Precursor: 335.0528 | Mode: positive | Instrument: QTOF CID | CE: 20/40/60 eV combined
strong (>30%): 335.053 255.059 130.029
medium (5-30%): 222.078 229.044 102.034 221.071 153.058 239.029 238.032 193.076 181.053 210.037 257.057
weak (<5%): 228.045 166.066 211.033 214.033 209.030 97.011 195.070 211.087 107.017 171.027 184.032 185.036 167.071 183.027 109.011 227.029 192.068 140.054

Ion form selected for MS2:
[M+H]+
Suggest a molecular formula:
C15H14N2O3S2
Propose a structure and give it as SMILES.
CS(=O)(=O)CCn1nc(-c2cccs2)c2ccccc2c1=O
